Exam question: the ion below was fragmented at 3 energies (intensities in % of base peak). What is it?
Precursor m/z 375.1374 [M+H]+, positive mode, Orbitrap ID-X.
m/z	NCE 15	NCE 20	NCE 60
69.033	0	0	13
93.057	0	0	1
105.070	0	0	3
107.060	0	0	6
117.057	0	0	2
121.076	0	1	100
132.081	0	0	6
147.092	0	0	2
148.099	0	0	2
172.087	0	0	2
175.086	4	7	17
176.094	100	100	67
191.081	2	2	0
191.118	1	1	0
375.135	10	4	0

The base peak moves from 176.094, C10H12N2O+, at the lowest energy to 121.076, C7H9N2+, at the highest.
fragments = 176.094 C10H12N2O+, 175.086 C10H11N2O+, 121.076 C7H9N2+, 69.033 C4H5O+
formula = C19H22N2O4S
smiles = COc1cc(C)c(C)cc1S(=O)(=O)Nc1ccc(N2CCCC2=O)cc1
